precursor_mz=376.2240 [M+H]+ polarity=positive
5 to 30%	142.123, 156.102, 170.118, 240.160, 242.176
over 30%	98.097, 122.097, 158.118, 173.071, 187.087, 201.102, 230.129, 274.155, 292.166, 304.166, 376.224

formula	C20H29N3O4
smiles	O=c1[nH]c2ccccc2n1C1CCN(CC(O)COC2CCOCC2)CC1
name	1-{1-[2-hydroxy-3-(oxan-4-yloxy)propyl]piperidin-4-yl}-2,3-dihydro-1H-1,3-benzodiazol-2-one
instrument	Bruker timsTOF Pro 2
collision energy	40 eV
ccs	194.8
